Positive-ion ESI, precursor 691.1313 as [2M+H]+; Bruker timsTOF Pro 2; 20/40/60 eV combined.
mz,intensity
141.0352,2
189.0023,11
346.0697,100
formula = C13H16FN3O3S2
smiles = COc1ccc(S(=O)(=O)Nc2nnc(C(C)(C)C)s2)c(F)c1
name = N-(5-tert-butyl-1,3,4-thiadiazol-2-yl)-2-fluoro-4-methoxybenzene-1-sulfonamide
